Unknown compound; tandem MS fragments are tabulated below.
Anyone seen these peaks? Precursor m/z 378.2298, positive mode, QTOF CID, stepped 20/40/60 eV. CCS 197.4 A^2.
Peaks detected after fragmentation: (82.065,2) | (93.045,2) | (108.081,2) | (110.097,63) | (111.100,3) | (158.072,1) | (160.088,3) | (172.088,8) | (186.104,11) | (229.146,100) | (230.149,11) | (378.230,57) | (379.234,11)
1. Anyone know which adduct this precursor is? [M+H]+
2. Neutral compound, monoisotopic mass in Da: 377.2216
3. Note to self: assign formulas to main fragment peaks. 229.146 C13H17N4+; 186.104 C11H12N3+; 172.088 C10H10N3+; 110.097 C7H12N+
4. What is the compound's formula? C22H27N5O
5. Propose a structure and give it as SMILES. Cc1ccc(NC(=O)C(C)N2CCC(c3nnc4ccccn34)CC2)c(C)c1
